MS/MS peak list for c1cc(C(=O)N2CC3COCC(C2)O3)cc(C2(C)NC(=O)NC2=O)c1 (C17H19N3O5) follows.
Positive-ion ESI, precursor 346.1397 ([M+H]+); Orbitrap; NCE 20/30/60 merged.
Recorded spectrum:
92.0489 (int. 38) <C6H6N+>
95.0485 (int. 185) <C6H7O+>
105.0441 (int. 35)
113.0339 (int. 116) <C4H5N2O2+>
118.0645 (int. 137) <C8H8N+>
120.0437 (int. 37) <C7H6NO+>
146.0593 (int. 140) <C9H8NO+>
161.0702 (int. 29) <C9H9N2O+>
189.0651 (int. 23) <C10H9N2O2+>
217.0607 (int. 1000) <C11H9N2O3+>
346.1393 (int. 225) <C17H20N3O5+>
